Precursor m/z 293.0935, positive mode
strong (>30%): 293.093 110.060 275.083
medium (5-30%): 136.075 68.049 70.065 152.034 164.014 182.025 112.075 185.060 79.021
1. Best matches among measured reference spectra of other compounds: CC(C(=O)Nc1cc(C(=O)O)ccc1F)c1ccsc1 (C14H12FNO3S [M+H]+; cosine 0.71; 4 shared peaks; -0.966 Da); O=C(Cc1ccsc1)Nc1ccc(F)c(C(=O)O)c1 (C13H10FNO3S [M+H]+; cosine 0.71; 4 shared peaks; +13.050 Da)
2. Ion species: [M+H]+
3. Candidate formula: C14H13FN2O4
4. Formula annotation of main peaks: 275.083 C14H12FN2O3+; 136.075 C8H10NO+; 110.060 C6H8NO+
5. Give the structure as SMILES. Cc1noc(C)c1CC(=O)Nc1ccc(F)c(C(=O)O)c1
6. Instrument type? Orbitrap ID-X
7. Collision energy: NCE 30%
